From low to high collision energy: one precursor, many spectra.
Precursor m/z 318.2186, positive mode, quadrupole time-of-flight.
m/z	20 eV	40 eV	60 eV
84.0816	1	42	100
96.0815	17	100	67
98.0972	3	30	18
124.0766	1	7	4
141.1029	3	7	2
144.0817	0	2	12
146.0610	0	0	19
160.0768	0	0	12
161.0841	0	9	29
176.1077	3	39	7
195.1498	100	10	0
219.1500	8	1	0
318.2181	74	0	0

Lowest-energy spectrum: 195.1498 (C11H19N2O+) on top. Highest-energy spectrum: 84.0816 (C5H10N+) on top.
Adduct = [M+H]+
Fragments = 195.1498 C11H19N2O+; 176.1077 C11H14NO+; 161.0841 C10H11NO+; 160.0768 C10H10NO+; 146.0610 C9H8NO+; 144.0817 C10H10N+; 98.0972 C6H12N+; 96.0815 C6H10N+
Formula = C18H27N3O2
Smiles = COc1ccccc1NC1CCN(CC(=O)N2CCCC2)CC1
